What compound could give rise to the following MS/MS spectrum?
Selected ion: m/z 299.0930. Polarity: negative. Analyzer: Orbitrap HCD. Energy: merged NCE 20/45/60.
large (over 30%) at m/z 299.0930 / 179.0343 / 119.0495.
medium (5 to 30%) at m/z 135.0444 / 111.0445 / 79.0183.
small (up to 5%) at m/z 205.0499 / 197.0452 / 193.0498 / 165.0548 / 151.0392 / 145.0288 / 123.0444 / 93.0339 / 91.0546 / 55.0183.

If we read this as [M-H]-, the neutral should be 299.0930 + 1.0073 = 300.1003 Da.
Candidates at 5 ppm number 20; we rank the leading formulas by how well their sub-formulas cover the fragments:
C10H16N6O3S -0.6 ppm, 100%
C17H16O5 +1.7 ppm, 100%
C14H17FO6 -2.1 ppm, 100%
Candidate C17H16O5 preferred (+1.7 ppm, RDBE 10); candidates such as C14H17FO6 achieve the same coverage only with more heteroatom kinds.
Main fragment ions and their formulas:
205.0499 C11H9O4-, loss of C6H6O
193.0498 C10H9O4-, loss of C7H6O
179.0343 C9H7O4-, loss of C8H8O
151.0392 C8H7O3-, loss of C9H8O2
135.0444 C8H7O2-, loss of C9H8O3
119.0495 C8H7O-, loss of C9H8O4
111.0445 C6H7O2-, loss of C11H8O3
93.0339 C6H5O-, loss of C11H10O4
91.0546 C7H7-, loss of C10H8O5
Likely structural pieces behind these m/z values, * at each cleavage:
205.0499 *C1CC(=O)c2c(O)c(C)c(O)c(C)c2O1
179.0343 *Oc1c(C)c(O)c(C)c(O)c1C(*)=O
151.0392 *Oc1c(*)c(O)c(C)c(O)c1C
119.0495 *CC(*)c1ccc(O)cc1
Result: Farrerol | C17H16O5 | Cc1c(O)c(C)c2c(c1O)C(=O)CC(c1ccc(O)cc1)O2
Structural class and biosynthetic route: Shikimates and Phenylpropanoids / Flavonoids
